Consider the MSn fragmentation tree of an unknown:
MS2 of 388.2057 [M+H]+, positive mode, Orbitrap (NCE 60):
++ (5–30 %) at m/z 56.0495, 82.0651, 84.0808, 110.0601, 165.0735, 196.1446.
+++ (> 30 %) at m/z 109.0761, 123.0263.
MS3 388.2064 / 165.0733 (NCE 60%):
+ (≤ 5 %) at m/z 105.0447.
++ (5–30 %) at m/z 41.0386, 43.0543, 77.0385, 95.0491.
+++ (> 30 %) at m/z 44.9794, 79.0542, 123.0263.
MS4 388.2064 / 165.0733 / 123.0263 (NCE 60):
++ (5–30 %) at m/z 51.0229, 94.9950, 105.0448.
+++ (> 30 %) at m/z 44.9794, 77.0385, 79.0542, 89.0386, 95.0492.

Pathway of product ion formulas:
C21H30N3O2S+, minus C11H17N3O2 gives C10H13S+, minus C3H6 gives C7H7S+
1. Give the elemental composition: C21H29N3O2S
2. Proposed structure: CC(C)Sc1ccc(CC(=O)N2CCC(c3nnc(C(C)C)o3)CC2)cc1
